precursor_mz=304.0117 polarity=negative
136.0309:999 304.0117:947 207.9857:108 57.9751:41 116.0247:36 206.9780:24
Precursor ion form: [M-H]-
Which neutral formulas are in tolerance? C14H9ClFN3S (0.0 ppm), C9H12ClF3NO3P (-1.9 ppm), C12H11ClF2NO2P (+1.9 ppm); 27 CHNOPSFCl formulas within 5 ppm
Suggest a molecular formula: C14H9ClFN3S
Structure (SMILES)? c1(Nc2ccc(F)cn2)nc(-c2cccc(Cl)c2)cs1
MS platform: Orbitrap ID-X
CE: merged NCE 20/45/60
